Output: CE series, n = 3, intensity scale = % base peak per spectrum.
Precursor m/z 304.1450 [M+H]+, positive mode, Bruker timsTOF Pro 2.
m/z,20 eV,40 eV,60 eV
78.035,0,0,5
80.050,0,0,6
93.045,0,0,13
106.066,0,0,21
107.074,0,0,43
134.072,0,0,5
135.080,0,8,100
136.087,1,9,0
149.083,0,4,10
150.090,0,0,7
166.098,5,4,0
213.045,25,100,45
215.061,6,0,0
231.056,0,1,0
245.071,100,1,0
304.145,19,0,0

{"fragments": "245.071 C8H13N4O3S+; 213.045 C7H9N4O2S+; 93.045 C5H5N2+", "formula": "C11H21N5O3S", "smiles": "N(C1CCCn2nc(COC)nc21)S(=O)(=O)N(C)CC", "name": "ethyl({[2-(methoxymethyl)-5H,6H,7H,8H-[1,2,4]triazolo[1,5-a]pyridin-8-yl]sulfamoyl})methylamine"}
